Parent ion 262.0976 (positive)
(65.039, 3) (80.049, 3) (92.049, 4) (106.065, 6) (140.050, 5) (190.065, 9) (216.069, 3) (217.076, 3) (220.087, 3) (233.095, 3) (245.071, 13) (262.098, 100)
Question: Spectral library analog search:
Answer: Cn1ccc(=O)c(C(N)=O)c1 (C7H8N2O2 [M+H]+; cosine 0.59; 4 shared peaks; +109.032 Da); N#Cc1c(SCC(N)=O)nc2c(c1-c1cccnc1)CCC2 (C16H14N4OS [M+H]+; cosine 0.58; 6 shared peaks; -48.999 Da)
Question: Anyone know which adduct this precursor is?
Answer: [M+H]+
Question: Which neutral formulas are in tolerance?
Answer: C16H11N3O (+0.4 ppm), C8H15N5O3S (+2.9 ppm), C7H17ClFN3O4 (+4.4 ppm); 8 CHNOPSFCl formulas within 5 ppm
Question: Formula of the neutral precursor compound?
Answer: C16H11N3O
Question: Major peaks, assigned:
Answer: 245.071 C16H9N2O+, 216.069 C15H8N2+
Question: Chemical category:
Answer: Phenoxazines
Question: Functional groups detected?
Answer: aniline nitrogen; benzene ring
Question: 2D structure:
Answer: N=c1cc2oc3cc(N)ccc3nc-2c2ccccc12
Question: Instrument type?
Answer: Orbitrap ID-X
Question: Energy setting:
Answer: merged NCE 20/60/75
